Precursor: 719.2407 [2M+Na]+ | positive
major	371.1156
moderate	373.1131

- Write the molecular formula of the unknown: C16H20N4O3S
- MS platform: Bruker timsTOF Pro 2
- Which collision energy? 20/40/60 eV combined
- Collision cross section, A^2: 257.2
